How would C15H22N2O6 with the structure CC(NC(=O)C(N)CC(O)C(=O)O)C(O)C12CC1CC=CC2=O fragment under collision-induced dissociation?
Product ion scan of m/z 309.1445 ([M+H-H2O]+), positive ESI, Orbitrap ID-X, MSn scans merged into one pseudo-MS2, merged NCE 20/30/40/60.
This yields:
44.0494 : 7 / 65.0386 : 8 / 77.0385 : 8 / 91.0542 : 35
121.0648 : 19 / 147.0805 : 100 / 164.1072 : 23 / 309.1451 : 11
